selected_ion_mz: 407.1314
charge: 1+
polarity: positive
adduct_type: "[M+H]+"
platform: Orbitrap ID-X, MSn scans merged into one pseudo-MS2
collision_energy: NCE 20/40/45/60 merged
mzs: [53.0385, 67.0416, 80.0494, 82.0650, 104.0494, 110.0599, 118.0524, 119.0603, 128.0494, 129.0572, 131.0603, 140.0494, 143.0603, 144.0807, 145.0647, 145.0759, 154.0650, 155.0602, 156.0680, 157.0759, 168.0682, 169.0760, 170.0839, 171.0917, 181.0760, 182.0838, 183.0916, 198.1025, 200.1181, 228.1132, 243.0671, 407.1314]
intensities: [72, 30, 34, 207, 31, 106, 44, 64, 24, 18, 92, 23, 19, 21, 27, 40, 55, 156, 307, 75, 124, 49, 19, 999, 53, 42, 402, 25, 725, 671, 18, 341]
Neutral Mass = 406.1241
Formula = C22H16F2N4O2
Smiles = C#Cc1cc(F)c(NC(=O)C(=O)N2CC=C(c3c[nH]c4ncccc34)CC2)c(F)c1
